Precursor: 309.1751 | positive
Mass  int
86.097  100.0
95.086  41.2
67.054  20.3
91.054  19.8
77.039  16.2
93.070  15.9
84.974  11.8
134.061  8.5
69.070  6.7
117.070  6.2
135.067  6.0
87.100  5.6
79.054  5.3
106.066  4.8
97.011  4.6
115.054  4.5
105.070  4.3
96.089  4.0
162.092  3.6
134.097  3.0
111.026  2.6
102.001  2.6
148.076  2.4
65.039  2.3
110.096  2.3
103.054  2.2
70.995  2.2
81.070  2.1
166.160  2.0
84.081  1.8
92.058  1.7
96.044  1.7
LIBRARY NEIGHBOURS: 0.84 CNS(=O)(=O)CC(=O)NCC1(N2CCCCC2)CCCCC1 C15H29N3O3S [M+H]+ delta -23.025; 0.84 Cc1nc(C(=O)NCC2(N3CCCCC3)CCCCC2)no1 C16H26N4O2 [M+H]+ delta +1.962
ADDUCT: [M+H]+
CANDIDATE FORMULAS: C15H24N4OS (+2.4 ppm), C13H29N2O2PS (-3.0 ppm), C14H26ClFN2O2 (+3.7 ppm), C11H24N4O6 (-5.7 ppm); 22 CHNOPSFCl formulas within 10 ppm
FORMULA: C15H24N4OS
RDBE: 6
GROUPS: amide, tertiary amine, piperidine
SMILES: O=C(NCC1(N2CCCCC2)CCCCC1)c1cnns1
INSTRUMENT: Bruker timsTOF Pro 2
COLLISION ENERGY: 60 eV
CCS: 172.3
